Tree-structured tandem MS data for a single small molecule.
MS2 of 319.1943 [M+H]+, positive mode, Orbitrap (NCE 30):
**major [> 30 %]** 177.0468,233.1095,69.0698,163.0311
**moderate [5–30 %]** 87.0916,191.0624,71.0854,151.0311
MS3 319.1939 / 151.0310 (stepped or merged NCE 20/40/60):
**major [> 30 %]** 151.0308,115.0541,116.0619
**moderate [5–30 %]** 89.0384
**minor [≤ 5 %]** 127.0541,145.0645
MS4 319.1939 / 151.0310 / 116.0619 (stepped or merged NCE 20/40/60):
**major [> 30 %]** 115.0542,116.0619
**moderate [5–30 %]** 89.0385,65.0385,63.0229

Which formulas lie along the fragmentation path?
C19H28ClN2+, minus C10H20N2 gives C9H8Cl+, minus Cl gives C9H8+
{"formula": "C19H27ClN2", "smiles": "CC1(C)CCC(CN2CCNCC2)=C(c2ccc(Cl)cc2)C1"}
